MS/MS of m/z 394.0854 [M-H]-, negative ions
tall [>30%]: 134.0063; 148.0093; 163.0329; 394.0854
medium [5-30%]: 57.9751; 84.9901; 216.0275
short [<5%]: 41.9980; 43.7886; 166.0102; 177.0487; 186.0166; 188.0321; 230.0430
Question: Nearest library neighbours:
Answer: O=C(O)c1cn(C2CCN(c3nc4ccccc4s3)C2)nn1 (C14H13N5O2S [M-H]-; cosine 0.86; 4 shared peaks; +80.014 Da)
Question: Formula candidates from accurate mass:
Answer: C21H18FN3S2 (+0.1 ppm), C19H19ClFNO5 (-2.3 ppm), C10H21ClF2N5O5P (-2.6 ppm), C18H16F3N3O2S (+2.9 ppm), C14H16F3N3O7 (-3.4 ppm); 88 CHNOPSFCl formulas within 5 ppm
Question: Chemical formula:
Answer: C18H16F3N3O2S
Question: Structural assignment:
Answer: CN(CC(=O)NCc1ccc(OC(F)(F)F)cc1)c1nc2ccccc2s1
Question: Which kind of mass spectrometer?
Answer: Orbitrap ID-X
Question: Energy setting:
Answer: merged NCE 20/30/60
